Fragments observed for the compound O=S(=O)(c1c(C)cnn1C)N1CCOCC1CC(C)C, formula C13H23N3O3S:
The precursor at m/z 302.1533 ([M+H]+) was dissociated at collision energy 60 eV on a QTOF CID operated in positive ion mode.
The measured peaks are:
95.061 100.0 (C5H7N2+) | 97.076 92.6 (C5H9N2+) | 109.076 56.1 | 81.045 32.5 (C4H5N2+) | 68.050 17.2 (C4H6N+) | 111.056 13.2 | 86.061 10.8 (C4H8NO+) | 83.061 9.3 (C4H7N2+) | 84.045 7.6 (C4H6NO+) | 82.066 7.0 (C5H8N+) | 80.050 4.3 (C5H6N+) | 110.072 4.0 | 70.066 3.9 (C4H8N+) | 144.037 3.5 | 98.007 3.4 | 161.038 2.8 (C5H9N2O2S+) | 66.034 2.8 (C4H4N+) | 94.066 2.4 (C6H8N+) | 80.037 2.3 (C4H4N2+) | 159.023 2.3
